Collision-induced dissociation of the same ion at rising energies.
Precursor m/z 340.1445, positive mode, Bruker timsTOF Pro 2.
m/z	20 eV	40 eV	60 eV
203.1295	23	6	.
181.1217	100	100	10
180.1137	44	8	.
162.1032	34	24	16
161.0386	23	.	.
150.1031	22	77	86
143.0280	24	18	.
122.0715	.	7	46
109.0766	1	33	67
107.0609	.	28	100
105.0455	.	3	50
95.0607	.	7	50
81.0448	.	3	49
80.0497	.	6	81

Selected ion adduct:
[M+H]+
Annotate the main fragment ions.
180.1137 C9H14N3O+, 162.1032 C9H12N3+, 150.1031 C8H12N3+, 143.0280 C5H7N2OS+, 122.0715 C6H8N3+, 109.0766 C6H9N2+, 107.0609 C6H7N2+, 105.0455 C6H5N2+
Determine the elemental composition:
C14H21N5O3S
Translate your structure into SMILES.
CCn1cc(C2OCCC2NS(=O)(=O)c2cn(C)c(C)n2)cn1
